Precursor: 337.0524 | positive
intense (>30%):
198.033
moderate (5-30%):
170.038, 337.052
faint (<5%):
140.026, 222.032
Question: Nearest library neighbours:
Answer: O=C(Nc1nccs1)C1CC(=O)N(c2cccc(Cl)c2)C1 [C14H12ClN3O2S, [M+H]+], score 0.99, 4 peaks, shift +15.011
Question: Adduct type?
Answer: [M+H]+
Question: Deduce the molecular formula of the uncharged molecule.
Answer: C14H13ClN4O2S
Question: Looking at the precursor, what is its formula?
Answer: C14H14ClN4O2S+
Question: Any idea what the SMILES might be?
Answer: Cc1nnc(NC(=O)C2CC(=O)N(c3ccc(Cl)cc3)C2)s1
Question: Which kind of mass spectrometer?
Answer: Orbitrap ID-X
Question: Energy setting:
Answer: NCE 15%
